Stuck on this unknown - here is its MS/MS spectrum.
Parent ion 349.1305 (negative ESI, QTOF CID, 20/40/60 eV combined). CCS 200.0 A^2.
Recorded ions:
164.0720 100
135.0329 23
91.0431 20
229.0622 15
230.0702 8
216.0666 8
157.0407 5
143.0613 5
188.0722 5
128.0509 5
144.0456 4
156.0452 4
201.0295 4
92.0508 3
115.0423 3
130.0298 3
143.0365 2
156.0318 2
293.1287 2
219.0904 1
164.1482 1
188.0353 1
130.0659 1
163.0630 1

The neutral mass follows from [M-H]- as 349.1305 + 1.0073 = 350.1378 Da.
10 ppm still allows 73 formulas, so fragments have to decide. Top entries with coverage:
C19H18N4O3 -0.3 ppm, 100%
C14H19ClN8O +2.1 ppm, 100%
C12H18N10OS -2.3 ppm, 100%
Fragment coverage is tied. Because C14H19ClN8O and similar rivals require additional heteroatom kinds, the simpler C19H18N4O3 is chosen (-0.3 ppm; RDBE 13).
Taking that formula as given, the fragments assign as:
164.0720 C9H10NO2-, loss of C10H7N3O
144.0456 C9H6NO-, loss of C10H11N3O2
143.0613 C9H7N2-, loss of C10H10N2O3
128.0509 C9H6N-, loss of C10H11N3O3
91.0431 C6H5N-, loss of C13H12N3O3
Substructure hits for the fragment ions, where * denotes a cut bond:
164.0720 *Nc1ccc(C(=O)OCC)cc1
91.0431 *Nc1ccc(*)cc1
The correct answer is ethyl 4-(1-benzyl-1H-1,2,3-triazole-4-amido)benzoate, C19H18N4O3, SMILES CCOC(=O)c1ccc(NC(=O)c2cn(Cc3ccccc3)nn2)cc1.
